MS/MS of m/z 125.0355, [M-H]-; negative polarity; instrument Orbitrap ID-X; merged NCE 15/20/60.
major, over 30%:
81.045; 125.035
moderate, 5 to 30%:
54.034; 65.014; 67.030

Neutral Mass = 126.0429
Precursor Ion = C5H5N2O2-
Fragments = 81.045 C4H5N2-; 67.030 C3H3N2-; 65.014 C3HN2-
Neutral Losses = CO2 (carbon dioxide) to 81.045; C2H4O2 (acetic acid) to 65.014
Formula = C5H6N2O2
Rdbe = 4
Groups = carboxylic acid; pyrazole
Name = 2-(1H-Pyrazol-1-Yl)Acetic Acid
Smiles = O=C(O)Cn1cccn1
